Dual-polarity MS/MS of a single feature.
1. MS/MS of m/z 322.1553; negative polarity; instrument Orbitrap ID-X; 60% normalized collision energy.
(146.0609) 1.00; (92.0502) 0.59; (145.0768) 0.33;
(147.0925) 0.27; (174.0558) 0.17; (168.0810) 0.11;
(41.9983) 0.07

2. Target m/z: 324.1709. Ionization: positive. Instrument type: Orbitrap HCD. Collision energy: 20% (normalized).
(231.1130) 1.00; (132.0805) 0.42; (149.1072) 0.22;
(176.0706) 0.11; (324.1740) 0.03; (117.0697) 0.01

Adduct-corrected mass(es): 323.1626 from 322.1553 as [M-H]-; 323.1636 from 324.1709 as [M+H]+.
Molecular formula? C19H21N3O2. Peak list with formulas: from the [M+H]+ precursor, 231.1130 C13H15N2O2+, 176.0706 C10H10NO2+, 149.1072 C9H13N2+, 132.0805 C9H10N+. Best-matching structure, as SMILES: CC(=NNC(=O)CCC(=O)Nc1ccccc1)c1ccc(C)cc1.
